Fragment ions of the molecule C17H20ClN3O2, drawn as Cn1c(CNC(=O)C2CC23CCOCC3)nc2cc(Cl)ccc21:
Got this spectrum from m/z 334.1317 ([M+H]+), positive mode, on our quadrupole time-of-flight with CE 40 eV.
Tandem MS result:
| m/z | rel. int. | ion |
|---|---|---|
| 77.0391 | 28 | C6H5+ |
| 91.0547 | 34 | C7H7+ |
| 93.0704 | 26 | C7H9+ |
| 179.0374 | 100 | C9H8ClN2+ |
| 196.0640 | 12 | C9H11ClN3+ |
